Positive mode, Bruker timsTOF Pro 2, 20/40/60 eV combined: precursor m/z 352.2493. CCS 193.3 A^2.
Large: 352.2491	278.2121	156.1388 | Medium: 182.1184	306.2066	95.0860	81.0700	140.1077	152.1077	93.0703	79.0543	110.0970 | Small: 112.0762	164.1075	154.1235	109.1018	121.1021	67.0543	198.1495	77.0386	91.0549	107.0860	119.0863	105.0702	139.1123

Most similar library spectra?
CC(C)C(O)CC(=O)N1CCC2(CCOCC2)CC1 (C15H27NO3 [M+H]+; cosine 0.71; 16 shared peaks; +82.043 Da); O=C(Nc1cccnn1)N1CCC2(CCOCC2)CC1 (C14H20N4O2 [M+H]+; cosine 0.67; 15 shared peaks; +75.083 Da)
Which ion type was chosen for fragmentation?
[M+H]+
Uncharged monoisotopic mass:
351.2410
Formula:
C20H33NO4
In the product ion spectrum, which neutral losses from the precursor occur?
C2H6O (ethanol) to 306.2066
Connectivity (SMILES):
CCOC(=O)C1CCC(CC(=O)N2CCC3(CCOCC3)CC2)CC1
Chemical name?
ethyl 4-(2-{3-oxa-9-azaspiro[5.5]undecan-9-yl}-2-oxoethyl)cyclohexane-1-carboxylate
